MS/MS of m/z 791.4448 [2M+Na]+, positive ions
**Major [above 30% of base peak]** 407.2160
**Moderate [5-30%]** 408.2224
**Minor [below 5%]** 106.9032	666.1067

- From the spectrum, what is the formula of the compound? C20H28N6O2
- Which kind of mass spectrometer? Bruker timsTOF Pro 2
- Collision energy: 60 eV
- Collision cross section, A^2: 284.0
